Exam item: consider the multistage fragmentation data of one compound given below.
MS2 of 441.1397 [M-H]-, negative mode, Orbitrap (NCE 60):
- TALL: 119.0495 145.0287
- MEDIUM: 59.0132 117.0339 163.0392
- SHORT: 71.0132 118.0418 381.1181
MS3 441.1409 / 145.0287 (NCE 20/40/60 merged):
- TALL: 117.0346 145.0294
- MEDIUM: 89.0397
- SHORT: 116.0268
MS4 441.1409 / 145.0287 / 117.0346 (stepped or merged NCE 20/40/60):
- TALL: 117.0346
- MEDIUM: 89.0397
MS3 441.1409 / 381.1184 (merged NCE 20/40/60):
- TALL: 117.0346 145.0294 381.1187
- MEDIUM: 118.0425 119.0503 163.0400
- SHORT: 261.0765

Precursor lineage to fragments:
C20H25O11-, minus C11H20O9 gives C9H5O2-, minus CO gives C8H5O-
C20H25O11-, minus C2H4O2 gives C18H21O9-
formula: C20H26O11
class: Glycerolipids
smiles: CC(=O)OCC(COC1OC(CO)C(O)C(O)C1O)OC(=O)C=Cc1ccc(O)cc1
name: Regaloside I
reported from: Lilium auratum
